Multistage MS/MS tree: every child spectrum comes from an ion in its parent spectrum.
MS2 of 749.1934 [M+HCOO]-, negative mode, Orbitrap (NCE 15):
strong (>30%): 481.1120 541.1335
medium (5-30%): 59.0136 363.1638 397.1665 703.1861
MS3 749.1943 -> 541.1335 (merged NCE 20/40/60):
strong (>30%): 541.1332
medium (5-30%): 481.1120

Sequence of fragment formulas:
C34H37O19- -(C7H12O7)-> C27H25O12-
FORMULA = C33H36O17
CLASS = Phenylpropanoids and polyketides > Flavonoids > Flavonoid glycosides
SMILES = COc1c(C2OCC(OC(C)=O)C(OC(C)=O)C2OC(C)=O)c(O)cc2oc(-c3ccc(OC4OC(CO)C(O)C(O)C4O)cc3)cc(=O)c12
